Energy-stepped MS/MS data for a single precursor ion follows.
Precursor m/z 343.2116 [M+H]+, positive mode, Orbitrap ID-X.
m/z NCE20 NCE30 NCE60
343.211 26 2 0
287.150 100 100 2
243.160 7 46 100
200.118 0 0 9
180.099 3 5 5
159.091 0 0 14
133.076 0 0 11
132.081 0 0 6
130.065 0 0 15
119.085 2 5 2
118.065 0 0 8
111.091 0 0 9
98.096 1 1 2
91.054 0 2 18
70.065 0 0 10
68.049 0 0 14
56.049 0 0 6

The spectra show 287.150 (C15H19N4O2+) as the strongest signal at low energy, with 243.160 (C14H19N4+) taking its place at high energy.
{"formula": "C19H26N4O2", "smiles": "Cc1cc(N2CCN(C(=O)OC(C)(C)C)CC2)n(-c2ccccc2)n1"}
